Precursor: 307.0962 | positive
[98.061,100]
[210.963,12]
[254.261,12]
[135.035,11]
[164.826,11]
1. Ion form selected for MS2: [M+H]+
2. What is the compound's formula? C14H15ClN4O2
3. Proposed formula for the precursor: C14H16ClN4O2+
4. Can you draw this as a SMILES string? NC(=O)C1CCN(Cc2nnc(-c3ccc(Cl)cc3)o2)C1
5. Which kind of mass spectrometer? Bruker timsTOF Pro 2
6. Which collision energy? 40 eV
7. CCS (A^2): 245.5
